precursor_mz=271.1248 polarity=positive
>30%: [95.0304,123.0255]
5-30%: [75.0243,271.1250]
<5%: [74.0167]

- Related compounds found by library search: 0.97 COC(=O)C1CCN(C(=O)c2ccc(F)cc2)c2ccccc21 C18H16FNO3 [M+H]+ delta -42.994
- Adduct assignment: [M+H]+
- Formula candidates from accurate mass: C16H15FN2O (+2.5 ppm), C6H16F2N8S (-4.2 ppm), C16H18N2S (-5.7 ppm), C12H21ClF2O2 (-8.5 ppm); 24 CHNOPSFCl formulas within 10 ppm
- What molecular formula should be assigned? C16H15FN2O
- Give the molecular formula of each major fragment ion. 123.0255 C7H4FO+; 95.0304 C6H4F+
- Structure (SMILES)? O=C(c1ccccc1F)N(Cc1ccccn1)C1CC1
- Instrument: Bruker timsTOF Pro 2
- Which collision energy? stepped 20/40/60 eV
- CCS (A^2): 157.2
